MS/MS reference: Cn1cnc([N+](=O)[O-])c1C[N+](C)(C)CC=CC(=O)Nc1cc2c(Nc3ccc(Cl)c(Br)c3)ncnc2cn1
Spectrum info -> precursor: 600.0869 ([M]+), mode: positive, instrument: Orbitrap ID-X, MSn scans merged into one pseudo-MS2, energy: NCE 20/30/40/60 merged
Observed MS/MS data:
30-100%: [112.075, 138.102, 140.045, 415.991]
5-30%: [58.029, 82.065, 183.067, 198.078]
